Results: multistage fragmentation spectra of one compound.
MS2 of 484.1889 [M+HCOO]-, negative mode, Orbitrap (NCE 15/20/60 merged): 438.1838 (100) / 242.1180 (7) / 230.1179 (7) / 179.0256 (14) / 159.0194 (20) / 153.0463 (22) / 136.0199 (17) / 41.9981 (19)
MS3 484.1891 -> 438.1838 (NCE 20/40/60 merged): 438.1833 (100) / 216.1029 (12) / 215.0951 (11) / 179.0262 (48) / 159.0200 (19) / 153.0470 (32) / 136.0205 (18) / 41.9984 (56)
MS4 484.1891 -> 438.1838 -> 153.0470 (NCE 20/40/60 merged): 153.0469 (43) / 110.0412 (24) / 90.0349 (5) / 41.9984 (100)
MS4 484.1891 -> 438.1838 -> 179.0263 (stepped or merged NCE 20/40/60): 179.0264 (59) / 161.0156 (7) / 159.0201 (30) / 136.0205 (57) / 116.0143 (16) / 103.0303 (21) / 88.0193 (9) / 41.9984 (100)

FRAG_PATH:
C25H27FN3O6- -(CH2O2)-> C24H25FN3O4- -(C17H19NO3)-> C7H6FN2O-
C25H27FN3O6- -(CH2O2)-> C24H25FN3O4- -(C16H21NO2)-> C8H4FN2O2-
Chemical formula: C24H26FN3O4. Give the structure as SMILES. CC1c2cc3c(cc2C2(CCCC2)CN1C(=O)Nc1ccc(F)c(C(N)=O)c1)OCCO3.
